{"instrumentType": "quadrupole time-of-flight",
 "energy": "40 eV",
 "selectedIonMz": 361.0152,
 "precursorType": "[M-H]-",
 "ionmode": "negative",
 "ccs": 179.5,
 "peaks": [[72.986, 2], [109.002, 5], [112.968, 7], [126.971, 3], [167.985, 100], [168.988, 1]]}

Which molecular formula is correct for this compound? C13H10ClF3N4OS
Which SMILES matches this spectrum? O=C(Nc1nnc(C(F)(F)F)s1)NC1CCc2cc(Cl)ccc21
